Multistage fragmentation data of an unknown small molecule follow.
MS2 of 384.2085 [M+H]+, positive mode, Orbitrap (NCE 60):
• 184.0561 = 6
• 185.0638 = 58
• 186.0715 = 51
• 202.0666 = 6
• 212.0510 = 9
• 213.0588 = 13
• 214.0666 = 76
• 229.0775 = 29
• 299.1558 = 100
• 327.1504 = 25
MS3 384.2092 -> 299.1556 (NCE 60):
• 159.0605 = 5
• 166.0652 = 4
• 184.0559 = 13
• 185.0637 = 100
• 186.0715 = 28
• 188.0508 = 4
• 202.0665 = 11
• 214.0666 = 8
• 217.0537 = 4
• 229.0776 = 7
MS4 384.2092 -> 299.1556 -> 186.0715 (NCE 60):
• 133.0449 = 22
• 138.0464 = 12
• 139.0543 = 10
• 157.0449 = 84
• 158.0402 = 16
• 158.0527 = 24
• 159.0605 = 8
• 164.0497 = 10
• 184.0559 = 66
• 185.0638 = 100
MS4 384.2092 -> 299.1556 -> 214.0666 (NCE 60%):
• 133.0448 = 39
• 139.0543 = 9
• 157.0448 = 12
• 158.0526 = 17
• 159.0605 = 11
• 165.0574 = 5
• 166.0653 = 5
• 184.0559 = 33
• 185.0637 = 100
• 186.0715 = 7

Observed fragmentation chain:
C22H27FN3O2+ -(C4H7NO)-> C18H20FN2O+ -(C6H11NO)-> C12H9FN+
C22H27FN3O2+ -(C4H7NO)-> C18H20FN2O+ -(C5H11N)-> C13H9FNO+
- Write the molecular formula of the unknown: C22H26FN3O2
- So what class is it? Organoheterocyclic compounds > Pyridines and derivatives > Phenylpyridines
- Title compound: Losmapimod
- Structure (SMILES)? C1CC1NC(=O)c1cc(F)c(C)c(-c2ccc(C(=O)NCC(C)(C)C)cn2)c1
